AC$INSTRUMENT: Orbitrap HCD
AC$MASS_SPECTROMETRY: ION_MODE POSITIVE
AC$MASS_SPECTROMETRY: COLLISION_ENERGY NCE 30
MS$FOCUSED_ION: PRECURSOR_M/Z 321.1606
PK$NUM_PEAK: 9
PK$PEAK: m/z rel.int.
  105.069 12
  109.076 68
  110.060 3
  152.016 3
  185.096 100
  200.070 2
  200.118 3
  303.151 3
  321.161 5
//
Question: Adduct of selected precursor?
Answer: [M+H]+
Question: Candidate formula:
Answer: C20H20N2O2
Question: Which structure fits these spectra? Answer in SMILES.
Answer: c1c(C(C)C(=O)NCc2ccccn2)ccc2cc(OC)ccc12
